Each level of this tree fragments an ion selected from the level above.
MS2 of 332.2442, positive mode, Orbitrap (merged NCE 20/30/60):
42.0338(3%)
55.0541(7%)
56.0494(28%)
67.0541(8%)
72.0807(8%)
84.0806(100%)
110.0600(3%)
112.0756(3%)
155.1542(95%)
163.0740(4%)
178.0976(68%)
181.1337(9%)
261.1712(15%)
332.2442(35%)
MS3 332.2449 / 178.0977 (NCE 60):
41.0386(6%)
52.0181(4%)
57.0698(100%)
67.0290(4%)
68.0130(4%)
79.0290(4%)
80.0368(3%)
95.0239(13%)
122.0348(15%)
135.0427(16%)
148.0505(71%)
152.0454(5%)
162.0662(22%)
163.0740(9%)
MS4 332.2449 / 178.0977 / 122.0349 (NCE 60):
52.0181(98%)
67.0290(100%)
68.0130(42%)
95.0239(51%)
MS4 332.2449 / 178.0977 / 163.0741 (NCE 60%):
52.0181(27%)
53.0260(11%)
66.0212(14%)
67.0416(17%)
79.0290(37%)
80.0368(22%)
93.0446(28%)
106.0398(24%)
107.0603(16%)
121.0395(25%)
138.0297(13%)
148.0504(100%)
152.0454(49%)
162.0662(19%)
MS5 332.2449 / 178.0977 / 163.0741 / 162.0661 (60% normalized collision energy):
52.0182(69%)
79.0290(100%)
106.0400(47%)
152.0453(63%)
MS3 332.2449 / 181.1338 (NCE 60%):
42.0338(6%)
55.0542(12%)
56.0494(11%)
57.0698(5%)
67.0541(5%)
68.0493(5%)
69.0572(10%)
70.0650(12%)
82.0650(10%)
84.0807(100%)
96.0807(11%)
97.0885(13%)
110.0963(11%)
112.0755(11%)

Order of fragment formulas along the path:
C18H30N5O+, minus C9H18N2 gives C9H12N3O+, minus C4H8 gives C5H4N3O+
C18H30N5O+, minus C9H18N2 gives C9H12N3O+, minus CH3 gives C8H9N3O+, minus H gives C8H8N3O+
C18H30N5O+, minus C8H13N3 gives C10H17N2O+
Give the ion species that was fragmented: [M+H]+. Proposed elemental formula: C18H29N5O. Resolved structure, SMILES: CC(C)(C)c1ncc(NC(=O)N2CCCC(N3CCCC3)C2)cn1.
